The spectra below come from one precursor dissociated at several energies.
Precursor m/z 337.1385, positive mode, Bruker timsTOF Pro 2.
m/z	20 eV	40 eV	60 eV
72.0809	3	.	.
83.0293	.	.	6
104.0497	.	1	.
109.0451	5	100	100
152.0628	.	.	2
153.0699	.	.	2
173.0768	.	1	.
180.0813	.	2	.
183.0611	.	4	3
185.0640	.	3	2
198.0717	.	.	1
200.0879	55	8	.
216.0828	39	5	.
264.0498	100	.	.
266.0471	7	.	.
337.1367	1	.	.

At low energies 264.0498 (C13H11FNO2S+) dominates the spectrum; 109.0451 (C7H6F+) does so at high energies.
Selected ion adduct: [M+H]+
Formula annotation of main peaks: 264.0498 C13H11FNO2S+; 200.0879 C13H11FN+; 109.0451 C7H6F+
Elemental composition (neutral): C17H21FN2O2S
Chemical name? N,N-diethyl-4-{[(2-fluorophenyl)methyl]amino}benzene-1-sulfonamide
Structure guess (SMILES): CCN(CC)S(=O)(=O)c1ccc(NCc2ccccc2F)cc1
